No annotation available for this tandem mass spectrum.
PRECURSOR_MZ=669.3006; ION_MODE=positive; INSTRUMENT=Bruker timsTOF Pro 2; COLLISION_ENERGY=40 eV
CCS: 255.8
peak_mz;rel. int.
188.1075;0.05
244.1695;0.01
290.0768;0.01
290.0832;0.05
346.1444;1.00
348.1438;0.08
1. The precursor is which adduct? [2M+Na]+
2. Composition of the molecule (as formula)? C17H25NO3S
3. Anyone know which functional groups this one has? amide, sulfone, benzene ring
4. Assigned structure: CC(C)(C)N(CCS(C)(=O)=O)C(=O)c1ccc2c(c1)CCC2
